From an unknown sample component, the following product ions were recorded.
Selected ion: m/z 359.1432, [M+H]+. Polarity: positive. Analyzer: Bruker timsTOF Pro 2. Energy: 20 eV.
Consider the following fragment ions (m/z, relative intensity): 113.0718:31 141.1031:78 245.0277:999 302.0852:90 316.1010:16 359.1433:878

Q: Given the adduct [M+H]+, what is the neutral mass? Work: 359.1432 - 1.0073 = 358.1359 Da.
Accurate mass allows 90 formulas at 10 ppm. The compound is C19H22N2O3S (+2.3 ppm, 10 rings plus double bonds).
Top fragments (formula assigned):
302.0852 C16H16NO3S+, loss of C3H7N
245.0277 C13H9O3S+, loss of C6H14N2
141.1031 C7H13N2O+, loss of C12H10O2S
113.0718 C5H9N2O+, loss of C14H14O2S
The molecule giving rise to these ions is CN1CCCN(C(=O)c2ccc(-c3ccc4c(c3)OCCO4)s2)CC1 (C19H22N2O3S).
